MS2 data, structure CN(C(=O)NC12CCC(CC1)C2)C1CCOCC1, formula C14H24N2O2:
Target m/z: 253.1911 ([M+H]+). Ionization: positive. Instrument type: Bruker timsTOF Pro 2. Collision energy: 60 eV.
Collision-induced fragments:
Tall, above 30% of base peak: 67.0551 [C5H7+] 95.0862 [C7H11+] | Medium, 5-30%: 65.0395 [C5H5+] 70.0654 [C4H8N+] 77.0393 [C6H5+] 79.0544 [C6H7+] 80.0625 [C6H8+] 85.0650 [C5H9O+] 91.0551 [C7H7+] 93.0708 [C7H9+] 116.1082 [C6H14NO+] | Short, below 5%: 83.0503 [C5H7O+]
